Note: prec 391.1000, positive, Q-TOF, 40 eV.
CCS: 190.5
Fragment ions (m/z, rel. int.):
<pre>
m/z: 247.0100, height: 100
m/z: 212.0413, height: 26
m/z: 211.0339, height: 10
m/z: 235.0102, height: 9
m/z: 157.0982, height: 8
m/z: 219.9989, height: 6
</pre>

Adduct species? [M+H]+
Deduce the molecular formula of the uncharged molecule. C18H19ClN4O2S
Identify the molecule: 4-{[6-(4-chlorophenyl)imidazo[2,1-b][1,3]thiazol-5-yl]methyl}-N-methylmorpholine-2-carboxamide
Structure, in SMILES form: CNC(=O)C1CN(Cc2c(-c3ccc(Cl)cc3)nc3sccn23)CCO1
